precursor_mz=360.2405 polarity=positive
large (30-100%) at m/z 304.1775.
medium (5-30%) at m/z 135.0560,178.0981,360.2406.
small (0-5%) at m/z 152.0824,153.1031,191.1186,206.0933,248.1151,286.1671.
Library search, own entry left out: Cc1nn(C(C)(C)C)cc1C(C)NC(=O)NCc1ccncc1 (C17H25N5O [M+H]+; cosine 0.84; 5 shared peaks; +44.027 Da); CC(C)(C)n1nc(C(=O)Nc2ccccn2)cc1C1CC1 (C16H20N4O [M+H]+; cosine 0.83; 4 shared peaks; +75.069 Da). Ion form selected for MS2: [M+H]+. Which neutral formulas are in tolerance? C11H31ClFN9O (+2.3 ppm), C19H29N5O2 (+3.1 ppm), C16H33N5O2S (-6.3 ppm); 18 CHNOPSFCl formulas within 10 ppm. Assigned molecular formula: C19H29N5O2. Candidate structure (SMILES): CC(NC(=O)c1cc(C2CC2)n(C(C)(C)C)n1)c1nc(C(C)(C)C)no1. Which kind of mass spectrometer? Bruker timsTOF Pro 2. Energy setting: 20 eV. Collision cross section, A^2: 197.5.
